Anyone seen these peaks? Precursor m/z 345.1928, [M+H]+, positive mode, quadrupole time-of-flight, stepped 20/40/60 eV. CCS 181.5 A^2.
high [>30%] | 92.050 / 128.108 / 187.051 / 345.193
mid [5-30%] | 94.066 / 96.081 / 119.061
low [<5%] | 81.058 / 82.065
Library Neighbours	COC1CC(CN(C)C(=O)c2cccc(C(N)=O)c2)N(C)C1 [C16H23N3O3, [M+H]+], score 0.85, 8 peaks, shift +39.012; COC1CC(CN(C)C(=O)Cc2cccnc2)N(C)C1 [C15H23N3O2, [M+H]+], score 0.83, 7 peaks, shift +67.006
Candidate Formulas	C18H24N4O3 (+2.0 ppm), C12H25N8O2P (+5.0 ppm), C10H29ClN8OS (-5.3 ppm), C11H29FN6OS2 (+7.8 ppm); 43 CHNOPSFCl formulas within 10 ppm
Formula	C18H24N4O3
Fragments	187.051 C10H7N2O2+, 128.108 C7H14NO+, 119.061 C7H7N2+, 96.081 C6H10N+, 94.066 C6H8N+, 92.050 C6H6N+
Smiles	COC1CC(CN(C)C(=O)c2cnc3cc(C)ccn3c2=O)N(C)C1
